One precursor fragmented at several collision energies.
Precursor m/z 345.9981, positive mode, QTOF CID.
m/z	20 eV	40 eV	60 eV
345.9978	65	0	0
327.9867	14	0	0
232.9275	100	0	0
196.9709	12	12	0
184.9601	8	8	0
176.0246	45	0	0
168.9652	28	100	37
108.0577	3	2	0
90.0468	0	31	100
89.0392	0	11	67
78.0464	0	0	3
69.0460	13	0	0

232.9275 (C7H6BrO2S+) is most intense at low collision energy but is overtaken by 90.0468 (C7H6+) at high collision energy.
Question: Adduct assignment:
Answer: [M+H]+
Question: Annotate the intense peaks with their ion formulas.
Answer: 327.9867 C10H11BrN5OS+; 232.9275 C7H6BrO2S+; 176.0246 C3H6N5O2S+; 168.9652 C7H6Br+; 90.0468 C7H6+; 89.0392 C7H5+
Question: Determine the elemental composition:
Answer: C10H12BrN5O2S
Question: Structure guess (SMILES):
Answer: Cc1ccc(S(=O)(=O)NCc2nnn(C)n2)c(Br)c1
